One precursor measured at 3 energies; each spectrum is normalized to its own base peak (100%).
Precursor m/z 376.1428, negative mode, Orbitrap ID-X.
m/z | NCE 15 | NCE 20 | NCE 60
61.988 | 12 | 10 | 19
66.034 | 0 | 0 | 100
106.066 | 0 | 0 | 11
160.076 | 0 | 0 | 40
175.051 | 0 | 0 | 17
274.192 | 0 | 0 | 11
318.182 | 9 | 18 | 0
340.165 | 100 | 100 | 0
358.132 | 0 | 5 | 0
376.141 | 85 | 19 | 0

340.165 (C19H22N3O3-) rules the low-energy spectrum, and 66.034 (C4H4N-) rules the high-energy one.
- Selected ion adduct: [M+Cl]-
- Proposed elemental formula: C19H23N3O3
- SMILES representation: CNC(=O)c1cccc(NC(=O)CC2(n3cccc3)CCOCC2)c1
